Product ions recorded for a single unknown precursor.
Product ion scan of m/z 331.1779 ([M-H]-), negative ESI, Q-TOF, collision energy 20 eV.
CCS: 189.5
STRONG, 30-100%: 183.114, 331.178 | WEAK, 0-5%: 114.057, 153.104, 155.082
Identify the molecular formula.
C17H24N4O3
Putative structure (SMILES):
Cc1ccc(NC(=O)N2CCN(C(=O)C3CCCO3)CC2)c(C)n1
